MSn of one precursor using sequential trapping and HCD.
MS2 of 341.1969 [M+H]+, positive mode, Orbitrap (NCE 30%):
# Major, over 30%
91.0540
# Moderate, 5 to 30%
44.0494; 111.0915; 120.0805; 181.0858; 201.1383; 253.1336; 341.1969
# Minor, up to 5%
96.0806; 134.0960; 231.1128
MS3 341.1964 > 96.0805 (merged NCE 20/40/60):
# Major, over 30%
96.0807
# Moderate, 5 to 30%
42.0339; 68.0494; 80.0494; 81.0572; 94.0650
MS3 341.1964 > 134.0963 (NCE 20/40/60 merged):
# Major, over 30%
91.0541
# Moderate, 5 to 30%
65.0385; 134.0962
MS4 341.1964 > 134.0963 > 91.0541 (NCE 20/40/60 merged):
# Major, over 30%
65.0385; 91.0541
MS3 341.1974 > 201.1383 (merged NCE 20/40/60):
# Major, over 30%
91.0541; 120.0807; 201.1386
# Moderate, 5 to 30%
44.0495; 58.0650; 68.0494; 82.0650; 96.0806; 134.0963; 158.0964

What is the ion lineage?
C19H25N4O2+ -(C13H15N3O2)-> C6H10N+
C19H25N4O2+ -(C10H13N3O2)-> C9H12N+ -(C2H5N)-> C7H7+
C19H25N4O2+ -(C6H8N2O2)-> C13H17N2+
1. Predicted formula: C19H24N4O2
2. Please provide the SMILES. Cn1c(N2CC3CN(Cc4ccccc4)CC3C2)cc(=O)n(C)c1=O
